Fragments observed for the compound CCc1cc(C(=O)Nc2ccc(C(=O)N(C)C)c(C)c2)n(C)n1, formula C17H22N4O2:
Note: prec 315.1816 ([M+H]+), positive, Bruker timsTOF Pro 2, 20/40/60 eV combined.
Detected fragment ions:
big peaks, above 30% of base peak:
72.045 137.071 315.182
mid-size peaks, 5-30%:
83.061 111.092 135.044 160.040 270.124
small peaks, below 5%:
132.045 149.108 205.097 226.134
CCS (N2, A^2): 187.5
